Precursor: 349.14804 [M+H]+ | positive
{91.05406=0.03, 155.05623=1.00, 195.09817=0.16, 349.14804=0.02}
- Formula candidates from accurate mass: C12H21F5N4S (+0.2 ppm), C8H20F3N8O2P (+2.5 ppm), C17H18F2N4O2 (+2.8 ppm), C13H23F3O7 (+3.4 ppm), C17H21FN4OS (-3.6 ppm); 36 CHNOPSFCl formulas within 5 ppm
- Give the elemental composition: C17H18F2N4O2
- Identify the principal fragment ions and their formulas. 195.09817 C12H13F2+; 155.05623 C5H7N4O2+
- Ontology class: Pyrimidines and pyrimidine derivatives
- Structure, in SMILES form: n1cc(C(=O)NO)cnc1NC1(c2ccccc2)CCC(F)(F)CC1
- Instrument: Orbitrap ID-X
- CE: NCE 20
